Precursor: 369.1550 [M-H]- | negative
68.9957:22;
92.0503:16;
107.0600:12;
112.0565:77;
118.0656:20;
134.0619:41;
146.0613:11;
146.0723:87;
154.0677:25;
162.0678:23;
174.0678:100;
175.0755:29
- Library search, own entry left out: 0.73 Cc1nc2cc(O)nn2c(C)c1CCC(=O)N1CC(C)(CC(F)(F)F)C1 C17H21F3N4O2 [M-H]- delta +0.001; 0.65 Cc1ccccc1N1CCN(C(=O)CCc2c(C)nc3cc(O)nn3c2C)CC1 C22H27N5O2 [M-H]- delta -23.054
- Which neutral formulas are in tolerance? C17H21F3N4O2 (+1.7 ppm), C11H23F5N4O4 (-4.5 ppm), C12H28ClN6O3P (-7.1 ppm), C15H20F6N4 (+8.3 ppm); 79 CHNOPSFCl formulas within 10 ppm
- MolecularFormula: C17H21F3N4O2
- What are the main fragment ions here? 174.0678 C9H8N3O-; 162.0678 C8H8N3O-; 154.0677 C8H9FNO-; 146.0723 C8H8N3-; 118.0656 C8H8N-; 112.0565 C6H7FN-; 92.0503 C6H6N-; 68.9957 CF3-
- Functional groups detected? amide, piperidine, pyrazole, pyrimidine, trifluoromethyl
- What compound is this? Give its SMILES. C(Cc1c(C)nc2cc(O)nn2c1C)C(=O)N1CCC(C(F)(F)F)CC1
- Instrument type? Bruker timsTOF Pro 2
- Which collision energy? 60 eV
- Collision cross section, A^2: 182.1
